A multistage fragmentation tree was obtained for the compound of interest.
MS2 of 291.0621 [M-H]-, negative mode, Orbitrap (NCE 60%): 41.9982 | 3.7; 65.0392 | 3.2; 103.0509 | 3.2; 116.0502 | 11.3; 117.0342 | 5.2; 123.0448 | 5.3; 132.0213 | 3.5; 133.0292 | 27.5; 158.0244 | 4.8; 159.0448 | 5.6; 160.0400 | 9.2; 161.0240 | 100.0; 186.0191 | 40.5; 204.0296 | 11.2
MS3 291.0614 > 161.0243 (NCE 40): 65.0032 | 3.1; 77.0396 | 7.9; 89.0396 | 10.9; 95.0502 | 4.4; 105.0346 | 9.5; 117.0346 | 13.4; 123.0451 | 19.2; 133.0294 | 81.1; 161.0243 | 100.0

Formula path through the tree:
C13H11N2O6- -(C4H6N2O3)-> C9H5O3-
What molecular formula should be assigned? C13H12N2O6. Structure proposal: NC(CNC(=O)c1cc2ccc(O)cc2oc1=O)C(=O)O. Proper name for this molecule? HADA.
